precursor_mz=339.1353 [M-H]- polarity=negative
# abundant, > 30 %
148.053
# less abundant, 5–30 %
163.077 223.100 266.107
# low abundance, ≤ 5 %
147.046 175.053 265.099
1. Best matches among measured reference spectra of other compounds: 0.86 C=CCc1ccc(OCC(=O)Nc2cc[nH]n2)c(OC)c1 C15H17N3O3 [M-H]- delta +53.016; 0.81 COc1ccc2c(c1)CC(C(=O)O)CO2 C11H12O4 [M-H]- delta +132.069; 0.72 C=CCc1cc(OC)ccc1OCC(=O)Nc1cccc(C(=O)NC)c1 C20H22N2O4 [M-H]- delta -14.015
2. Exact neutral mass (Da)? 340.1423
3. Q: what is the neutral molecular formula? C19H20N2O4
4. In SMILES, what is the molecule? C=CCc1ccc(OCC(=O)Nc2cccc(C(N)=O)c2)c(OC)c1
5. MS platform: Bruker timsTOF Pro 2
6. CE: 40 eV
7. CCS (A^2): 188.9
